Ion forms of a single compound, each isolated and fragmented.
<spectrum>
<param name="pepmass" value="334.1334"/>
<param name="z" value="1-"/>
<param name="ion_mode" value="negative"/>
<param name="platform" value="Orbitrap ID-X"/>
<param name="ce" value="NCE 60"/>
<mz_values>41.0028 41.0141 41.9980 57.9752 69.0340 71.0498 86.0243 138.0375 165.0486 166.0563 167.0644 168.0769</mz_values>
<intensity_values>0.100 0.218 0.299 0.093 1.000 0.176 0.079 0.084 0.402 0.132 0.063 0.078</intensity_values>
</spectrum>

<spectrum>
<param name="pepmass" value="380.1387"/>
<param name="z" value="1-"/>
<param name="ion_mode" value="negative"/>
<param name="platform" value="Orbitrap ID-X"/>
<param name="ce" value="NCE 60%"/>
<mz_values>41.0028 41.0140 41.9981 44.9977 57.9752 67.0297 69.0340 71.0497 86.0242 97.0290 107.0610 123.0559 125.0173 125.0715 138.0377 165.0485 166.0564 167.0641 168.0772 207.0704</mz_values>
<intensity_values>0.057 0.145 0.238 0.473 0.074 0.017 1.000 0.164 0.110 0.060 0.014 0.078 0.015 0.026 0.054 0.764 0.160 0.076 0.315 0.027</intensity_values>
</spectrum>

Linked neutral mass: 335.1407 from 334.1334 as [M-H]-, 335.1405 from 380.1387 as [M+HCOO]-
{"formula": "C15H21N5O2S", "fragments": "from the [M+HCOO]- precursor, 123.0559 C6H7N2O-, 86.0242 C3H4NO2-, 71.0497 C4H7O-, 69.0340 C4H5O-, 41.9981 CNO-", "smiles": "C1CCC(c2cn3nc(N4CCC(O)(C(N)=O)CC4)sc3n2)C1"}
